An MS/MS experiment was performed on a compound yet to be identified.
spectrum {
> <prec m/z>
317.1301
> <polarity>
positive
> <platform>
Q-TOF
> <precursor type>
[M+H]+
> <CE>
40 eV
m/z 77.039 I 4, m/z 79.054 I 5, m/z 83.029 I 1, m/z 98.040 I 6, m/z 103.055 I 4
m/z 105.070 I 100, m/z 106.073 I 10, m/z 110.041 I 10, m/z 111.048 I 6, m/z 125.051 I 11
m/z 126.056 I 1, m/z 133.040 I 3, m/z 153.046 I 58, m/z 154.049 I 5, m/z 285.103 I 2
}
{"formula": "C17H17FN2O3", "smiles": "COC(=O)Nc1cc(NC(=O)Cc2ccc(C)cc2)ccc1F", "name": "methyl N-{2-fluoro-5-[2-(4-methylphenyl)acetamido]phenyl}carbamate"}
